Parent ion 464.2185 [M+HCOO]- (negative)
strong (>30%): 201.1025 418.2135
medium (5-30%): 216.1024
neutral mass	419.2209
formula	C25H29N3O3
fragments	418.2135 C25H28N3O3-, 216.1024 C13H14NO2-, 201.1025 C12H13N2O-
rdbe	13
smiles	CC(C)c1ccc(NC(=O)C2CC(=O)N(c3cccc(NC(=O)C4CCC4)c3)C2)cc1
name	1-(3-CYCLOBUTANEAMIDOPHENYL)-5-OXO-N-[4-(PROPAN-2-YL)PHENYL]PYRROLIDINE-3-CARBOXAMIDE
instrument	Orbitrap ID-X
collision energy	15% (normalized)
